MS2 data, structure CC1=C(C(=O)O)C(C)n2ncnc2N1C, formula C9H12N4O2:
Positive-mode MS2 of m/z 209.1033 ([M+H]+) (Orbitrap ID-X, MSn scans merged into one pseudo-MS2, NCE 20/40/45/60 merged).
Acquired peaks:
+++, >30%: 209.104	191.093
++, 5-30%: 165.114	149.082	135.066	99.066	97.051	82.065
